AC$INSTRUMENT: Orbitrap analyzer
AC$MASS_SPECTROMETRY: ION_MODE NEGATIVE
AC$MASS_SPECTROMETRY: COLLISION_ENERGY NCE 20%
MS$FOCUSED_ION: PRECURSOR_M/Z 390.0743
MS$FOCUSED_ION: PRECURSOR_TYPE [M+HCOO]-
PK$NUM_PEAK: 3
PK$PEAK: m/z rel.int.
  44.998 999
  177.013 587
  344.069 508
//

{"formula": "C14H14F3N3O2S", "smiles": "c1ccsc1-c1ccc(=O)n(CC(C)C(=O)NCC(F)(F)F)n1"}
